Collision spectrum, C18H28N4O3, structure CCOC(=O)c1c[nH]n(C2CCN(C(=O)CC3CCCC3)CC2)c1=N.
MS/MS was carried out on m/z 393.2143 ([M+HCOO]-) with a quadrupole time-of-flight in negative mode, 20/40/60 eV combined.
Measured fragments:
<pre>
108.021,33;
126.093,5;
154.063,57;
237.136,5;
347.210,100
</pre>
Ion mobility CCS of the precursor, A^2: 207.8
